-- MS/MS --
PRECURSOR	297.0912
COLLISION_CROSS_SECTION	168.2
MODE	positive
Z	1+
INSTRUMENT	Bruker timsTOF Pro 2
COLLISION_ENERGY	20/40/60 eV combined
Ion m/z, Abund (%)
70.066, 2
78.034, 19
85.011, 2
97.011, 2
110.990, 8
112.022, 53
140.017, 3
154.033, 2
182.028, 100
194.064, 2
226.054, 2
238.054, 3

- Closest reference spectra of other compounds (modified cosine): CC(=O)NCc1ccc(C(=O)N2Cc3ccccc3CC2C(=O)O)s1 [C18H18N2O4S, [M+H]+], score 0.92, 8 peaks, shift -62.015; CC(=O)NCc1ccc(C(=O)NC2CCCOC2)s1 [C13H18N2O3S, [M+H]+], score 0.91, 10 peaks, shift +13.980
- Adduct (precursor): [M+H]+
- Neutral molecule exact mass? 296.0831
- Candidate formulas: C13H16N2O4S (+2.9 ppm), C9H15F2N4O3P (-3.6 ppm), C13H16F4OS (-6.3 ppm), C8H14F2N6O2S (-9.4 ppm); 47 CHNOPSFCl formulas within 10 ppm
- Suggest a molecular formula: C13H16N2O4S
- Notes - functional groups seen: carboxylic acid; amide; pyrrolidine; thiophene
- Report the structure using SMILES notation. CC(=O)NCc1ccc(C(=O)N2CCCC2C(=O)O)s1
